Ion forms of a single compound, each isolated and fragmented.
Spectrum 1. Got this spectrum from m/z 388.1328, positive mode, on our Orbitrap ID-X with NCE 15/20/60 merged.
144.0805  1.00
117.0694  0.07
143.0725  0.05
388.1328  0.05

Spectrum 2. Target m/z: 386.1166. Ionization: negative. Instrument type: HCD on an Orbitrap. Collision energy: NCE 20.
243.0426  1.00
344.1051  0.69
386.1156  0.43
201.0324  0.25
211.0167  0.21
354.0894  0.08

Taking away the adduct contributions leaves 387.1255 from 388.1328 as [M+H]+; 387.1239 from 386.1166 as [M-H]-.
{"formula": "C19H21N3O4S", "fragments": "from the [M-H]- precursor, 354.0894 C18H16N3O3S-; 344.1051 C17H18N3O3S-; 211.0167 C8H7N2O3S-; 201.0324 C7H9N2O3S-", "smiles": "COc1ccc(S(=O)(=O)NCCc2c[nH]c3ccccc23)cc1NC(C)=O"}
